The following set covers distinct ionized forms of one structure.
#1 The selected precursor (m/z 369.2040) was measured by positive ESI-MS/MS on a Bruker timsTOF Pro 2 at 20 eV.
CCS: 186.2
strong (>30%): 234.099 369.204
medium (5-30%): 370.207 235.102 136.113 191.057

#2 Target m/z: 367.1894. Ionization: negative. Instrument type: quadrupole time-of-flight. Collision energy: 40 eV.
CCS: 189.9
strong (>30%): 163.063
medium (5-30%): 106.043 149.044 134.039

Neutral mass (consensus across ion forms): 368.1967 from 369.2040 as [M+H]+; 368.1967 from 367.1894 as [M-H]-
What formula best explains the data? C19H24N6O2
Fragmentation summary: from the [M-H]- precursor, 163.063 C7H7N4O-
Structure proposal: CCN(CCNC(=O)Cn1cnc2c(cnn2C)c1=O)c1ccccc1C
